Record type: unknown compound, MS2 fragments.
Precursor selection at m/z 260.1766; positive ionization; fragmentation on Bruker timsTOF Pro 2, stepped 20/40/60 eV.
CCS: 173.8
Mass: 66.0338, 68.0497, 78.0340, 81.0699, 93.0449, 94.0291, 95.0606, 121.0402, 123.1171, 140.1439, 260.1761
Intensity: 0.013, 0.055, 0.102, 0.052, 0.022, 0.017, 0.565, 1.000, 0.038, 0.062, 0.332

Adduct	[M+H]+
Fragments	121.0402 C6H5N2O+, 95.0606 C5H7N2+, 78.0340 C5H4N+
Formula	C15H21N3O
Rdbe	7
Groups	urea, pyridine
Smiles	O=C(Nc1cccnc1)NC1CCCC(C2CC2)C1
